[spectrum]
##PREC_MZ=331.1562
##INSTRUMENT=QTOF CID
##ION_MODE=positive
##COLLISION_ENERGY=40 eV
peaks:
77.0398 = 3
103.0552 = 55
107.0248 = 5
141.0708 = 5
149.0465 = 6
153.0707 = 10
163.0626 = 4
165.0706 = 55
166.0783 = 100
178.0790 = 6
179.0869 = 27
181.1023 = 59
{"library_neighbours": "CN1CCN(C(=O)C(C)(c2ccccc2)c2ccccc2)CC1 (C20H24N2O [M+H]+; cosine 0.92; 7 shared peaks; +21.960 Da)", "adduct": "[M+H]+", "formula": "C20H18N4O", "fragments": "181.1023 C14H13+, 166.0783 C13H10+, 165.0706 C13H9+", "rdbe": "14", "smiles": "Cc1noc2ncnc(NCC(c3ccccc3)c3ccccc3)c12"}
